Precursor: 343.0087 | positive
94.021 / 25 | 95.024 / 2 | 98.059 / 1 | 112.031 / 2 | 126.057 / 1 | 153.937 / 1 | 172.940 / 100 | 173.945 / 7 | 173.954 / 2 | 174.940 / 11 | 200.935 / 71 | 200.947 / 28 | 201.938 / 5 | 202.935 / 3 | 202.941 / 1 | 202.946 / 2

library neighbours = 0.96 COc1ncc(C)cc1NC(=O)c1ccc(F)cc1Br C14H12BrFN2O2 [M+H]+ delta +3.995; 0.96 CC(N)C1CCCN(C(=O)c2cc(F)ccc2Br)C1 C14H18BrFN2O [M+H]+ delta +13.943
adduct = [M+H]+
formula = C13H12BrFN2O3
fragments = 200.935 C7H3BrFO+, 172.940 C6H3BrF+, 94.021 C6H3F+
rdbe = 8
name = 5-bromo-N-[2-(2,5-dioxopyrrolidin-1-yl)ethyl]-2-fluorobenzamide
smiles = O=C(NCCN1C(=O)CCC1=O)c1cc(Br)ccc1F
instrument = Bruker timsTOF Pro 2
collision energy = 60 eV
ccs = 167.1
